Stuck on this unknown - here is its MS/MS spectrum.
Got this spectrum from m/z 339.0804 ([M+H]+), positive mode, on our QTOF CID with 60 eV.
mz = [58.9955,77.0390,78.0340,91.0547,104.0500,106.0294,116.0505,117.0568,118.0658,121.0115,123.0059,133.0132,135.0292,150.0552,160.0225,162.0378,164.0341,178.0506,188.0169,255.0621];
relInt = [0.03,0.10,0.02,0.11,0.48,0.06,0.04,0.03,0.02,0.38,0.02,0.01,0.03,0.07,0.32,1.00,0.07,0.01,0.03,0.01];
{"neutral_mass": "338.0725", "precursor_ion": "C18H15N2O3S+", "fragments": "164.0341 C8H6NO3+; 162.0378 C9H8NS+; 160.0225 C9H6NS+; 150.0552 C8H8NO2+; 106.0294 C6H4NO+; 104.0500 C7H6N+; 91.0547 C7H7+; 77.0390 C6H5+", "diagnostic_ions": "77.0390 = phenyl", "formula": "C18H14N2O3S", "rdbe": "13", "groups": "amide, benzene ring, thiazole", "smiles": "O1CCOc2cc(NC(=O)c3cnc(-c4ccccc4)s3)ccc21", "name": "N-(2,3-dihydro-1,4-benzodioxin-6-yl)-2-phenyl-1,3-thiazole-5-carboxamide"}
